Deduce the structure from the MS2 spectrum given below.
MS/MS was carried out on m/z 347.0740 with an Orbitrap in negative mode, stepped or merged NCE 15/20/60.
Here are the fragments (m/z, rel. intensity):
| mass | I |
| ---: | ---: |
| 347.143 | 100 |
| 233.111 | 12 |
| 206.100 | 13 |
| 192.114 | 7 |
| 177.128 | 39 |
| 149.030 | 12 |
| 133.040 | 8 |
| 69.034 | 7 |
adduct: [M+Cl]-
precursor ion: C16H16ClN4OS-
formula: C16H16N4OS
groups: amide; pyridine; thiophene; pyrazole
smiles: c1(CC(=O)NCc2ccnc(-c3cnn(C)c3)c2)cccs1
